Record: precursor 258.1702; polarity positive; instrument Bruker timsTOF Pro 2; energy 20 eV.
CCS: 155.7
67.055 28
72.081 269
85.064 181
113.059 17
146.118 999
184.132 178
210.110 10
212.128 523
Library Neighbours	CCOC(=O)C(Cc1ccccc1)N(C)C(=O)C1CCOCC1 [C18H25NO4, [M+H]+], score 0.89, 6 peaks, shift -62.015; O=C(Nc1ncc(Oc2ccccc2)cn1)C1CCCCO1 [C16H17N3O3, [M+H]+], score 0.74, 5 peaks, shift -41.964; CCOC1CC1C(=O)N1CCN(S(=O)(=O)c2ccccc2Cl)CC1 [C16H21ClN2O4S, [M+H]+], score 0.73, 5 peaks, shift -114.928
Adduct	[M+H]+
Neutral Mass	257.1627
Formula	C13H23NO4
Neutral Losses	C2H6O (ethanol) to 212.128
Smiles	O(CC)C(=O)C(C)(C)N(C)C(=O)C1CCOCC1
